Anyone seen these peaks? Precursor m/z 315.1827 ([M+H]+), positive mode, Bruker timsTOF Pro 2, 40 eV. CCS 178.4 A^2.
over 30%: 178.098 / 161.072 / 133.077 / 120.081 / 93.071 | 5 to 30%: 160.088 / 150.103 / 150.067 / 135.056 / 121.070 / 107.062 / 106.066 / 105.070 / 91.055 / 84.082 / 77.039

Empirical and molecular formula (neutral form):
C17H22N4O2
Candidate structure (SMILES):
c1cccc(CO)c1CNC(=O)c1cn[nH]c1C1CCCCN1
Record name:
N-{[2-(hydroxymethyl)phenyl]methyl}-5-(piperidin-2-yl)-1H-pyrazole-4-carboxamide
